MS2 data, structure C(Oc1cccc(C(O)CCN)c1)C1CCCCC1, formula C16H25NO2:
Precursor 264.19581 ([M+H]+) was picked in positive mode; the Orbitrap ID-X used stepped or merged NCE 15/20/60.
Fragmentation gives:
m/z I(rel) label
55.05408 0.11 C4H7+
91.05396 0.04 C7H7+
93.06960 0.07 C7H9+
95.04885 0.02 C6H7O+
103.05398 0.05 C8H7+
121.06448 0.35 C8H9O+
217.15882 1.00 C15H21O+
